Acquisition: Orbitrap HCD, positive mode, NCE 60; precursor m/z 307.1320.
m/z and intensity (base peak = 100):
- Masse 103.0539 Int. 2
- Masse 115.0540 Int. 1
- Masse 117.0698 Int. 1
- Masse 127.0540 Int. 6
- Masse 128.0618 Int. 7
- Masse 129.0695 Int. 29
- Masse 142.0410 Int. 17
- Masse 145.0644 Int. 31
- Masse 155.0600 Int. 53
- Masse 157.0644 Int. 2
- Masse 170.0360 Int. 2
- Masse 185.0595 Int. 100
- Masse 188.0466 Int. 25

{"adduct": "[M+H]+", "neutral_mass": "306.1256", "formula": "C20H18O3", "fragments": "188.0466 C11H8O3+, 185.0595 C12H9O2+, 145.0644 C10H9O+, 142.0410 C10H6O+, 129.0695 C10H9+", "smiles": "COc1cc2ccccc2cc1C(=O)Oc1ccc(C)c(C)c1"}
